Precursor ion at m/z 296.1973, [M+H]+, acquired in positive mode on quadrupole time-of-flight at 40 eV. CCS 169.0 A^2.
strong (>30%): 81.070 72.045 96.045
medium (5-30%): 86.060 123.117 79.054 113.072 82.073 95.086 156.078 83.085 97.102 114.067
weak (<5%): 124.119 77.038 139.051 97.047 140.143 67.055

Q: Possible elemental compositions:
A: C15H25N3O3 (+1.5 ppm), C15H28ClF2N (+7.4 ppm), C12H29N3O3S (-10.0 ppm); 14 CHNOPSFCl formulas within 10 ppm
Q: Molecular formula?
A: C15H25N3O3
Q: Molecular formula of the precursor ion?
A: C15H26N3O3+
Q: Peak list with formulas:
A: 123.117 C9H15+; 113.072 C5H9N2O+; 96.045 C5H6NO+; 95.086 C7H11+; 86.060 C4H8NO+; 81.070 C6H9+; 79.054 C6H7+; 72.045 C3H6NO+
Q: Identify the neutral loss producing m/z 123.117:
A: C6H11N3O3
Q: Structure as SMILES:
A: Cc1noc(C)c1NC(=O)NC(C)(CO)C1CCCCC1
